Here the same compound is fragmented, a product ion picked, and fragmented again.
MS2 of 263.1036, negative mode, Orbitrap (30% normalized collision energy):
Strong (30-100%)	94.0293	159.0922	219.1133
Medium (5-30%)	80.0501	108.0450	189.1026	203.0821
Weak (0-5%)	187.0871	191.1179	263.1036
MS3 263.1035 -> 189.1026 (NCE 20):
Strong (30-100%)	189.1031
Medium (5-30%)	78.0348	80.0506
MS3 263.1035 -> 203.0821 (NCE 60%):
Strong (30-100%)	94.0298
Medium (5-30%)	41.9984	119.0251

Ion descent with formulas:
C13H15N2O4- -(C2H2O3)-> C11H13N2O-
C13H15N2O4- -(C2H4O2)-> C11H11N2O2-
- Which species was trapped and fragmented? [M-H]-
- Which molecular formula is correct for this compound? C13H16N2O4
- Which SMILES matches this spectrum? COc1ccnc(C(=O)NC(CC2CC2)C(=O)O)c1
